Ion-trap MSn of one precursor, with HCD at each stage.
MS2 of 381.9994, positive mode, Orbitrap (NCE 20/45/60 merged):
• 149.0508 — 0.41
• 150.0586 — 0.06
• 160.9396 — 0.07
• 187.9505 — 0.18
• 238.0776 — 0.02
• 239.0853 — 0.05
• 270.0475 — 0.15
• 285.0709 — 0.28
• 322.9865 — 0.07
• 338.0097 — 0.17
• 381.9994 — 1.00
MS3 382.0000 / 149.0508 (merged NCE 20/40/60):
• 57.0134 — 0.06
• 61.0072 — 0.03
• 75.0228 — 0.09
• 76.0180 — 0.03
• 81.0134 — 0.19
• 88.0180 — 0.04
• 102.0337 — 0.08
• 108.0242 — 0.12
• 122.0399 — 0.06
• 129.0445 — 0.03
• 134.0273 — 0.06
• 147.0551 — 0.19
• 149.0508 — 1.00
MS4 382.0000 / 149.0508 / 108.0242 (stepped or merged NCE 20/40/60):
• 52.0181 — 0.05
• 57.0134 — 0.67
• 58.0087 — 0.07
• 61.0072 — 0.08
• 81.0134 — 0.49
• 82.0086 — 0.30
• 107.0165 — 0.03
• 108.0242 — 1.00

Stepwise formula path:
C15H11BrF2N3O2+, minus C7H5BrFNO2 gives C8H6FN2+, minus C2H3N gives C6H3FN+
The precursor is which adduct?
[M+H]+
Give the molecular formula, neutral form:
C15H10BrF2N3O2
SMILES:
C(=O)(O)c1cc2c(ncn2C)c(F)c1Nc1ccc(Br)cc1F
